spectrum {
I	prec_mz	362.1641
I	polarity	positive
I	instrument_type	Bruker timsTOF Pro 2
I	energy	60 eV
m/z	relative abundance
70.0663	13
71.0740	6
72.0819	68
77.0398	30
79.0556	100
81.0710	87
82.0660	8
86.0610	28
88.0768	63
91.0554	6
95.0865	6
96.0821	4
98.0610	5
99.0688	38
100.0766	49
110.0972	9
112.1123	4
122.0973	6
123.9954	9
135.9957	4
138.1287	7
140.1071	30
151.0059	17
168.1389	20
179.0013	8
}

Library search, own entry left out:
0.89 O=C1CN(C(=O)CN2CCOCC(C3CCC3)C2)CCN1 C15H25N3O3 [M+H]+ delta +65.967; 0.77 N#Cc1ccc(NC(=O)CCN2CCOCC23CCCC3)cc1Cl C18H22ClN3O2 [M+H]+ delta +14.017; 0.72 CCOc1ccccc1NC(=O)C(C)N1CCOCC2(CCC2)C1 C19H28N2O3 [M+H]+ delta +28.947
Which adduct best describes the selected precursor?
[M+H]+
Elemental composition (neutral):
C19H24ClN3O2
Can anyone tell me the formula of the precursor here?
C19H25ClN3O2+
Which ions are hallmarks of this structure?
77.0398 = phenyl
Predicted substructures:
amide, tertiary amine, nitrile, benzene ring, aryl chloride
Assigned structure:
C1CCC1C1COCCN(CCC(=O)Nc2ccc(C#N)c(Cl)c2)C1
